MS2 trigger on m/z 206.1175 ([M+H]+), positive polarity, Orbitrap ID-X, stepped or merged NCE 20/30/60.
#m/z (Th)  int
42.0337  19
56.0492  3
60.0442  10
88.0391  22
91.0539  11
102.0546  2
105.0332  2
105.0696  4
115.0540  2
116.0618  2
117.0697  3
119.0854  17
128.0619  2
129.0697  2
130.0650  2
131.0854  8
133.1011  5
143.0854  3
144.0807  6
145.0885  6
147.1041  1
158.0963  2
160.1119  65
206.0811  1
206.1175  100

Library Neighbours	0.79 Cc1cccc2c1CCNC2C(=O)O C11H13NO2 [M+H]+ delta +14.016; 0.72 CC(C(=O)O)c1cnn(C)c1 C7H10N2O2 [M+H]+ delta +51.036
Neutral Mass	205.1103
Candidate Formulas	C12H15NO2 (-0.3 ppm), C5H15N7S (-3.6 ppm), C7H16ClN5 (+3.9 ppm)
Formula	C12H15NO2
Fragments	160.1119 C11H14N+; 88.0391 C3H6NO2+; 42.0337 C2H4N+
Neutral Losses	CH2O2 (formic acid (or H2O + CO)) to 160.1119
Smiles	Cc1cccc2c1CCN(CC(=O)O)C2
Name	2-(5-methyl-1,2,3,4-tetrahydroisoquinolin-2-yl)acetic acid
